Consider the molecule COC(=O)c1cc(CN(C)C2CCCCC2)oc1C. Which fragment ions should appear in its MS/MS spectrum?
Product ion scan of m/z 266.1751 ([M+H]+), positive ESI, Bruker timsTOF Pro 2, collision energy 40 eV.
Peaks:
# moderate, 5-30%
153.0551 [C8H9O3+]; 93.0342 [C6H5O+]
# major, 30-100%
121.0291 [C7H5O2+]
Collision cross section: 168.9
